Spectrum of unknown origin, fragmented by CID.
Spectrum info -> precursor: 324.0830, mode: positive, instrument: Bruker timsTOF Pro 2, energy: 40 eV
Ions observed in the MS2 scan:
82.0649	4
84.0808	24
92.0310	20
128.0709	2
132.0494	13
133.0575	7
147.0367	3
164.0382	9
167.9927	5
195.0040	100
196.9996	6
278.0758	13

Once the [M+H]+ adduct is accounted for, M = 324.0830 - 1.0073 = 323.0757 Da.
Of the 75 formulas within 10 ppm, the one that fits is C11H15F2N3O4S (+1.8 ppm, RDBE 5).
Assigned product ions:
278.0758 C10H14F2N3O2S+, loss of formic acid (or H2O + CO) (CH2O2)
195.0040 C5H5F2N2O2S+, loss of C6H11NO2
164.0382 C5H10NO3S+, loss of C6H6F2N2O
133.0575 C5H7F2N2+, loss of C6H9NO4S
132.0494 C5H10NOS+, loss of C6H6F2N2O3
84.0808 C5H10N+, loss of C6H6F2N2O4S; tetrahydropyridinium (piperidine type)
82.0649 C5H8N+, loss of C6H8F2N2O4S
Assign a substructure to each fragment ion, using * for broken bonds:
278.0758 *C1CCCCN1S(=O)(=O)c1cnn(CC(F)F)c1
195.0040 *S(=O)(=O)c1cnn(CC(F)F)c1
133.0575 *c1cnn(CC(F)F)c1
84.0808 *C1CCCCN1*
The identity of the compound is C(C(F)F)n1cc(S(=O)(=O)N2CCCCC2C(=O)O)cn1, formula C11H15F2N3O4S.
